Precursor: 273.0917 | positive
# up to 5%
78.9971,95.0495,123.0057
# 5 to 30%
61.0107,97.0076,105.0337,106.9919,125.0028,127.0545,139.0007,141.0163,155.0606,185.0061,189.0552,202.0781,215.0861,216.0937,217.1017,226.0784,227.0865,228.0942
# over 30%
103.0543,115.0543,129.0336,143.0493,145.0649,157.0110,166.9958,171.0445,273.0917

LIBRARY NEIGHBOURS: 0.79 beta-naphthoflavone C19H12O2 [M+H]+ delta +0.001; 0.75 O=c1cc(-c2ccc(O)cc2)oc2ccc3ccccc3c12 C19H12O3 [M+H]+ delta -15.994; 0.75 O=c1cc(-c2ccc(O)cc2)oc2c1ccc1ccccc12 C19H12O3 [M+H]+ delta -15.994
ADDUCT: [M+H]+
FORMULA: C19H12O2
CLASS: Flavones
NAME: alpha-Naphthoflavone
SMILES: O=c1cc(-c2ccccc2)oc2c1ccc1ccccc12
INSTRUMENT: Orbitrap ID-X
COLLISION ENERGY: NCE 60
